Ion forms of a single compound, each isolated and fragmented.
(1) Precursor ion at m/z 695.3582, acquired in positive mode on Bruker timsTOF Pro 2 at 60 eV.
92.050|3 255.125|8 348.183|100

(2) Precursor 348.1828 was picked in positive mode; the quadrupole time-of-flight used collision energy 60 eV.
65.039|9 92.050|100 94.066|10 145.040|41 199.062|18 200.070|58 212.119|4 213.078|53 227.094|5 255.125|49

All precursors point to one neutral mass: 347.1755 from 695.3582 as [2M+H]+, 347.1755 from 348.1828 as [M+H]+.
formula: C20H21N5O
fragments: from the [M+H]+ precursor, 255.125 C14H15N4O+; 213.078 C11H9N4O+; 200.070 C10H8N4O+; 199.062 C10H7N4O+; 92.050 C6H6N+
smiles: Cc1cccc(C(=O)Nc2cccc(-c3nnc4n3CCCCC4)c2)n1
